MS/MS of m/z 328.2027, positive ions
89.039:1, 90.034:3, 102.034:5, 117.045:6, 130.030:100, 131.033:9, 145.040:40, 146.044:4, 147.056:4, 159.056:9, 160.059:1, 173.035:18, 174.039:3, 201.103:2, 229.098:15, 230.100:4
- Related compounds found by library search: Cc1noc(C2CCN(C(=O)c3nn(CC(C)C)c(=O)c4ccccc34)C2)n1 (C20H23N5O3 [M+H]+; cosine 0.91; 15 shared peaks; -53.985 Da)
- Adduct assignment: [M+H]+
- Formulas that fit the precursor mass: C11H27ClFN7O (+1.4 ppm), C19H25N3O2 (+2.3 ppm), C14H26ClN7 (+4.9 ppm); 27 CHNOPSFCl formulas within 10 ppm
- Which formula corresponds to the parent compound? C19H25N3O2
- Identify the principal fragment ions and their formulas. 229.098 C13H13N2O2+; 173.035 C9H5N2O2+; 159.056 C9H7N2O+; 145.040 C8H5N2O+; 130.030 C8H4NO+
- SMILES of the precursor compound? CC(C)Cn1nc(C(=O)N(C(C)C)C2CC2)c2ccccc2c1=O
- MS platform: Bruker timsTOF Pro 2
- CE: 40 eV
- Collision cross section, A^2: 177.5
